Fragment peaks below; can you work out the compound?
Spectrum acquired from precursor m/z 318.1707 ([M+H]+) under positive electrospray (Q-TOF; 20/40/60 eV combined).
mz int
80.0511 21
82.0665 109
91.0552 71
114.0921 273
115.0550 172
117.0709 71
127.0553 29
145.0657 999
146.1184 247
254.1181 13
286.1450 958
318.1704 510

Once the [M+H]+ adduct is accounted for, M = 318.1707 - 1.0073 = 317.1634 Da.
How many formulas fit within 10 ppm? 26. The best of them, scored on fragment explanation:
C9H25FN5O4P +1.9 ppm, 86%
C18H23NO4 +2.3 ppm, 99%
C8H21F2N7O4 +3.5 ppm, 88%
C12H24N5O3P +5.5 ppm, 60%
C16H20FN5O -5.6 ppm, 59%
Most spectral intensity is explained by C18H23NO4; it sits at +2.3 ppm with RDBE 8.
Product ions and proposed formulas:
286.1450 C17H20NO3+, loss of methanol (CH4O)
146.1184 C7H16NO2+, loss of C11H8O2
145.0657 C10H9O+, loss of C8H15NO3
115.0550 C9H7+, loss of C9H17NO4
114.0921 C6H12NO+, loss of C12H12O3
Candidate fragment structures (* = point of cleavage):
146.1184 *N1CC(OC)CC1COC
145.0657 *Cc1c(C)oc2ccccc12
Hit: 1-[(2S,4S)-4-methoxy-2-(methoxymethyl)pyrrolidin-1-yl]-2-(2-methyl-1-benzofuran-3-yl)ethan-1-one, C18H23NO4, COCC1CC(OC)CN1C(=O)Cc1c(C)oc2ccccc12
